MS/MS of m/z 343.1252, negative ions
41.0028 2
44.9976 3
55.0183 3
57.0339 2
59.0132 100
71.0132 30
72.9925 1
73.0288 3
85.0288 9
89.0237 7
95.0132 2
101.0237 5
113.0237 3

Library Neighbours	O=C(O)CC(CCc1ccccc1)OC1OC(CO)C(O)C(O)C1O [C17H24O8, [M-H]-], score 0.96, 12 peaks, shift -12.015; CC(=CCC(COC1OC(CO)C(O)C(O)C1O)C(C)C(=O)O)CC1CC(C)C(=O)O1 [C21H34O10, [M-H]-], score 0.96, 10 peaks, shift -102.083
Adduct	[M-H]-
Candidate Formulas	C11H22F2N4O4S (-1.5 ppm), C12H24O11 (+1.8 ppm), C13H20N4O7 (-2.1 ppm), C12H23F3N4S2 (+2.5 ppm), C19H18F2N2O2 (-3.4 ppm); 36 CHNOPSFCl formulas within 5 ppm
Formula	C12H24O11
Class	Lipids and lipid-like molecules > Fatty Acyls > Fatty acyl glycosides
Smiles	OCC(O)C(O)C(OC1OC(CO)C(O)C(O)C1O)C(O)CO
Reported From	Helianthus annuus
Instrument	Orbitrap ID-X
Collision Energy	NCE 60%
